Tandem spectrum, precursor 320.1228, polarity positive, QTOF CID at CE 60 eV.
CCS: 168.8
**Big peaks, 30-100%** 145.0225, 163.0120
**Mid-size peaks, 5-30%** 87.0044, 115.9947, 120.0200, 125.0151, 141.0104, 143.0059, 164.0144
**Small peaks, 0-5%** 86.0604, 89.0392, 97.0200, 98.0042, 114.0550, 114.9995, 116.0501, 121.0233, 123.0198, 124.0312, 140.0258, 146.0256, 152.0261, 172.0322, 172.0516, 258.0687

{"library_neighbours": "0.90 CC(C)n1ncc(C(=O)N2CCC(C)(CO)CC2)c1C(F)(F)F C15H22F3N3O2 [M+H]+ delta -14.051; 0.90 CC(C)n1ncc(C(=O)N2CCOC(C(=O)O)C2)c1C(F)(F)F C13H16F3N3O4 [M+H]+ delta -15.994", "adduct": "[M+H]+", "formula": "C13H16F3N3O3", "precursor_ion": "C13H17F3N3O3+", "fragments": "172.0322 C6H4F2N3O+; 163.0120 C5H2F3N2O+", "smiles": "CC(C)n1ncc(C(=O)N2CCC(C(=O)O)C2)c1C(F)(F)F"}
